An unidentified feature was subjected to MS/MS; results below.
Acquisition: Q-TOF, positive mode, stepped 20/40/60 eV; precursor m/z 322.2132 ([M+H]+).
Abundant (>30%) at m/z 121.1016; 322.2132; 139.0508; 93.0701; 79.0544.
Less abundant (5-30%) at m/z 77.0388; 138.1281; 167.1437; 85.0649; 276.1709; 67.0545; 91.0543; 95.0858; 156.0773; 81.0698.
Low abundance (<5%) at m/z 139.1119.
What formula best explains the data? C17H27N3O3
Which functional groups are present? amide
Which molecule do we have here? N-{3-ethoxyspiro[3.5]nonan-1-yl}-3-(3-methyl-1,2,4-oxadiazol-5-yl)propanamide
Structure, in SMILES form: CCOC1CC(NC(=O)CCc2nc(C)no2)C12CCCCC2
